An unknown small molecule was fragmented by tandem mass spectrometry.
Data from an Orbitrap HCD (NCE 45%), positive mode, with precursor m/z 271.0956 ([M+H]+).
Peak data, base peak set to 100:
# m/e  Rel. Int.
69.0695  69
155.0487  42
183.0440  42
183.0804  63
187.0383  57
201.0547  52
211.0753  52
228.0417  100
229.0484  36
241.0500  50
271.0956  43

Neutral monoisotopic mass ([M+H]+): 271.0956 - 1.0073 = 270.0883 Da
16 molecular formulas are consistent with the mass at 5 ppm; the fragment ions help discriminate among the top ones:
C11H15ClN4O2 -0.1 ppm, 84%
C10H15N4O3P +0.5 ppm, 91%
C8H18N2O6S -0.9 ppm, 100%
C16H14O4 -3.3 ppm, 100%
C7H16FN4O4P -3.7 ppm, 83%
Fragment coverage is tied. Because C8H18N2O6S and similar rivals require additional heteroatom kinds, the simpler C16H14O4 is chosen (-3.3 ppm; RDBE 10).
Fragments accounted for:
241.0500 C14H9O4+, loss of C2H6
211.0753 C14H11O2+, loss of C2H4O2
201.0547 C12H9O3+, loss of C4H6O
187.0383 C11H7O3+, loss of C5H8O
69.0695 C5H9+, loss of C11H6O4; prenyl cation
Possible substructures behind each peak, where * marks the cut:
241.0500 *C(*)=CCc1c2ccoc2c(O)c2oc(=O)ccc12
201.0547 *Cc1c2ccoc2c(*)c2oc(=O)ccc12
187.0383 *c1c2ccoc2c(*)c2oc(=O)ccc12
69.0695 *CC=C(C)C
Compound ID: Alloimperatorin; molecular formula C16H14O4; SMILES CC(C)=CCc1c2ccoc2c(O)c2oc(=O)ccc12
Which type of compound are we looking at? Phenylpropanoids and polyketides > Coumarins and derivatives
What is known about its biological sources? Angelica dahurica
